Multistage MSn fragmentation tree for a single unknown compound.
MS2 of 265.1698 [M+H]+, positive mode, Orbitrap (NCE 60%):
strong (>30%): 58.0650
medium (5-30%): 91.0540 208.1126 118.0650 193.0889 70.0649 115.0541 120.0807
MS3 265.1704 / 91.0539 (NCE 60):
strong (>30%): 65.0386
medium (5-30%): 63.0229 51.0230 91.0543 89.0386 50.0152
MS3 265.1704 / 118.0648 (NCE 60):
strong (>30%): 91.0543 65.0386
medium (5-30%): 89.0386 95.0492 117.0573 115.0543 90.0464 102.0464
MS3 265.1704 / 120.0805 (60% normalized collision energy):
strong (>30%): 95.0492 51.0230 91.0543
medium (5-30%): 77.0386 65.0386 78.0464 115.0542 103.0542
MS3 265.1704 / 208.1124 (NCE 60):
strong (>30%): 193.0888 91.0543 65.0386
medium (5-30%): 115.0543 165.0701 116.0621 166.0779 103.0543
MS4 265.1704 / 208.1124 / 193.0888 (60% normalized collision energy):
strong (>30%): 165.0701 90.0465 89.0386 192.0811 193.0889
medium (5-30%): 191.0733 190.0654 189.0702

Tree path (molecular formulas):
C18H21N2+, minus C11H14N2 gives C7H7+
C18H21N2+, minus C10H13N gives C8H8N+
C18H21N2+, minus C10H11N gives C8H10N+
C18H21N2+, minus C3H7N gives C15H14N+, minus CH3 gives C14H11N+
1. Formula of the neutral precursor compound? C18H20N2
2. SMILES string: CN1CCN2c3ccccc3Cc3ccccc3C2C1
3. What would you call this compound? mianserin
